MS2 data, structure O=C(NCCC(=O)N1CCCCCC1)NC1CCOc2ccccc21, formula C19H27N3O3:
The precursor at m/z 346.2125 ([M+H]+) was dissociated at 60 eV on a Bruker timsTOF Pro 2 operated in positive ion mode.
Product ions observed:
[77.0386] 14 = C6H5+
[79.0544] 16 = C6H7+
[100.1123] 32 = C6H14N+
[103.0545] 15 = C8H7+
[105.0700] 100 = C8H9+
[126.0917] 18 = C7H12NO+
[133.0650] 40 = C9H9O+
[154.1230] 49 = C9H16NO+
